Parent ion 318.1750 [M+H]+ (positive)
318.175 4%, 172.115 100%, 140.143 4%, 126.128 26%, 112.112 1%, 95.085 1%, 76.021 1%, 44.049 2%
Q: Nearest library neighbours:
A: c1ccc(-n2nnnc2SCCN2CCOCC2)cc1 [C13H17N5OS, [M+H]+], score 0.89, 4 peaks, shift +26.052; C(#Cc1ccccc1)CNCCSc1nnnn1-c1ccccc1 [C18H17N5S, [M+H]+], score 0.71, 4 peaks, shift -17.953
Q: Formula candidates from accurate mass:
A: C17H29Cl2N (+0.1 ppm), C16H23N5S (+1.0 ppm), C15H28ClN3S (-4.8 ppm); 10 CHNOPSFCl formulas within 5 ppm
Q: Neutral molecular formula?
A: C16H23N5S
Q: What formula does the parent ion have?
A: C16H24N5S+
Q: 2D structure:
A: C1CCCCC1CNCCSc1nnnn1-c1ccccc1
Q: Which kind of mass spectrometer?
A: Orbitrap ID-X
Q: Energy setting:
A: NCE 20
